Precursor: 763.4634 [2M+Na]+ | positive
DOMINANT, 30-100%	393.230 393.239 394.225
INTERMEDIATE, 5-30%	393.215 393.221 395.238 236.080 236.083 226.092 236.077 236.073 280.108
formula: C21H30N4O2
groups: amide, tertiary amine, benzene ring, piperidine, pyrazole
smiles: Cc1c(NC(=O)C(C)N2CC(C)CC(C)C2)c(=O)n(-c2ccccc2)n1C
instrument: Bruker timsTOF Pro 2
collision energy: 60 eV
ccs: 285.9
